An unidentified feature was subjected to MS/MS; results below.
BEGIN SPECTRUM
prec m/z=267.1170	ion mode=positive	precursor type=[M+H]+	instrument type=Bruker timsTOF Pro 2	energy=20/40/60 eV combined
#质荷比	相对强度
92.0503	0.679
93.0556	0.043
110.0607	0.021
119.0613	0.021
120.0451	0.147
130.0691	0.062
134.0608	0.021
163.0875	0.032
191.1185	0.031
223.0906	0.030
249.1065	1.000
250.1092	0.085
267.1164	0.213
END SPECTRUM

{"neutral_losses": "H2O (water) to 249.1065", "formula": "C13H18N2O2S", "smiles": "Cc1cccc(C(=O)N2CCS(=O)CC(C)C2)n1", "name": "6-methyl-4-(6-methylpyridine-2-carbonyl)-1lambda4,4-thiazepan-1-one"}
